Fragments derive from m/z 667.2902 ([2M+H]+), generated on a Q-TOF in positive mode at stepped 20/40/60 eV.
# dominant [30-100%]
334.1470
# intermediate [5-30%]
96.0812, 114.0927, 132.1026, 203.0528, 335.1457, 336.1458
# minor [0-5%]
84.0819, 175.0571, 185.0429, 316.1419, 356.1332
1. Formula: C18H23NO3S
2. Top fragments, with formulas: 334.1470 C18H24NO3S+; 203.0528 C12H11OS+; 114.0927 C6H12NO+
3. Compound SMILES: OCC1(O)CCCN(C(=O)CCCc2csc3ccccc23)C1
